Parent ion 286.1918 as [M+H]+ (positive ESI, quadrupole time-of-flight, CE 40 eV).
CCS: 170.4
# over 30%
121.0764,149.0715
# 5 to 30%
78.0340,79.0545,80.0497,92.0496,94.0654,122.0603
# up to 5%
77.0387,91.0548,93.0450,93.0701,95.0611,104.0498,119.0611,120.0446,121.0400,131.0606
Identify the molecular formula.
C17H23N3O
Structure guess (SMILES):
CN(C)c1ncccc1C(=O)N1CC2(CCC2)C1C1CC1
